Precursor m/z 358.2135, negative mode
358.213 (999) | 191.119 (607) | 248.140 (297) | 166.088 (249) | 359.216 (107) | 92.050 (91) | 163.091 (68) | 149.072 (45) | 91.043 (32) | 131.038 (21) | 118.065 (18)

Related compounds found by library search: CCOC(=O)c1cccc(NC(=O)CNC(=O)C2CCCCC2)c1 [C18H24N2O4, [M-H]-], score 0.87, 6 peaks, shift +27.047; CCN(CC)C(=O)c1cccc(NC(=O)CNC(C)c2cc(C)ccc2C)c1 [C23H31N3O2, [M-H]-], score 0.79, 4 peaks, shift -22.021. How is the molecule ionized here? [M-H]-. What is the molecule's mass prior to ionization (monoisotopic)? 359.2209. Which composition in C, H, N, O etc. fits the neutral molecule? C20H29N3O3. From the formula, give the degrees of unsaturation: 8. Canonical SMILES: CCN(CC)C(=O)c1cccc(NC(=O)CNC(=O)C2CCCCC2)c1. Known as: 3-[2-(cyclohexylformamido)acetamido]-N,N-diethylbenzamide. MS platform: Bruker timsTOF Pro 2. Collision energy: 20/40/60 eV combined. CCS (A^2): 204.5.
